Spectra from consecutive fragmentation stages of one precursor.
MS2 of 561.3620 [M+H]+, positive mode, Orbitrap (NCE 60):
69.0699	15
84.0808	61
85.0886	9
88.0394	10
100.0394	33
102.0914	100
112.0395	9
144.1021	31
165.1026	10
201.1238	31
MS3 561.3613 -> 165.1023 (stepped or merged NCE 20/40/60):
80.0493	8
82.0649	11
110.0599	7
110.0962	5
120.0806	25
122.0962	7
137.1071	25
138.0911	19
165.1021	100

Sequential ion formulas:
C25H49N6O8+ -(C16H36N4O7)-> C9H13N2O+
Formula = C25H48N6O8
Smiles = CC(=O)N(O)CCCCCNC(=O)CCC(=O)N(O)CCCCCNC(=O)CCC(=O)N(O)CCCCCN
Name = deferoxamine
Main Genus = Streptomyces
